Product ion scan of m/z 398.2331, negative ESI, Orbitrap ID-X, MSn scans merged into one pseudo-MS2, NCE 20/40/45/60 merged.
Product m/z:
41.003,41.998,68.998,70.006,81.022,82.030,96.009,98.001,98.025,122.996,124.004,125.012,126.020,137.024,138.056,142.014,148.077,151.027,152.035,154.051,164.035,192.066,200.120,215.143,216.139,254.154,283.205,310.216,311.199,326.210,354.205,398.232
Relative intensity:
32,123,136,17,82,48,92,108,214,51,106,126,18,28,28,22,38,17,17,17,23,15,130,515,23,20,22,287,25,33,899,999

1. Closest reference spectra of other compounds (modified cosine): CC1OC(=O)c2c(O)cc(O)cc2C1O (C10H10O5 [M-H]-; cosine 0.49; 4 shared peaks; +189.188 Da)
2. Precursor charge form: [M-H]-
3. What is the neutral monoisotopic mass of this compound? 399.2410
4. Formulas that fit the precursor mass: C24H33NO4 (-1.5 ppm), C15H35FN5O4P (-1.7 ppm), C17H33N7O2S (-3.2 ppm); 24 CHNOPSFCl formulas within 5 ppm
5. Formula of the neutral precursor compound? C24H33NO4
